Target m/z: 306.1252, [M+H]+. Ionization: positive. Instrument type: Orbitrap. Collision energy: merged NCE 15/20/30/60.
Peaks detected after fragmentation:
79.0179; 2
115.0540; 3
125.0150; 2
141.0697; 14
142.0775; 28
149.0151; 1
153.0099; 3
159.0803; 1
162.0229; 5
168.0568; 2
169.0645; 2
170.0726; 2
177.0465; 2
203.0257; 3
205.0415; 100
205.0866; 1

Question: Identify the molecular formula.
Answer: C17H20ClNO2
Question: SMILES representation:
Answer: Cc1c(Cl)cccc1-c1ccc(CNCC2CCCO2)o1
